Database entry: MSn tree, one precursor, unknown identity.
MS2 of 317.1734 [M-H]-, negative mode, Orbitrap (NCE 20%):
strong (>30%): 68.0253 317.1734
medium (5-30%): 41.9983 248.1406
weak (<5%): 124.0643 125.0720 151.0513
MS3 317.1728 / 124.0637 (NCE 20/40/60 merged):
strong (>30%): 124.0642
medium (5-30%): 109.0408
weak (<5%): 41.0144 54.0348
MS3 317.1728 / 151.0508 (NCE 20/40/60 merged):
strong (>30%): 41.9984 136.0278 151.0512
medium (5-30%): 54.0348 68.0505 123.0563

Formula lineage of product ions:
C15H21N6O2-, minus C8H14N4 gives C7H7N2O2-
Question: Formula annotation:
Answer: C15H22N6O2
Question: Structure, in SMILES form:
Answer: O=C(Nc1cc(C(C)C)on1)N1CCC(Cn2ccnn2)CC1
